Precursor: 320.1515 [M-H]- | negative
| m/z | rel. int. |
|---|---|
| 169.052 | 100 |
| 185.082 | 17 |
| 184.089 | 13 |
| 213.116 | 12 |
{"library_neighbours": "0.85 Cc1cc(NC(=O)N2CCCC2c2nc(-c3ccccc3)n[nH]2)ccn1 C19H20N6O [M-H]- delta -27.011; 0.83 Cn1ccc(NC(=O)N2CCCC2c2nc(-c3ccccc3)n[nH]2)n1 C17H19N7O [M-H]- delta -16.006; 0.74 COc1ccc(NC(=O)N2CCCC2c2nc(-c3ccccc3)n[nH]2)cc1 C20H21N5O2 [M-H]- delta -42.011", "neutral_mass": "321.1590", "formula": "C18H19N5O", "fragments": "213.116 C12H13N4-; 185.082 C10H9N4-; 184.089 C11H10N3-; 169.052 C9H5N4-", "smiles": "Cc1[nH]ccc1C(=O)N1CCCC1c1nc(-c2ccccc2)n[nH]1", "instrument": "Bruker timsTOF Pro 2", "collision_energy": "60 eV", "ccs": "200.7"}
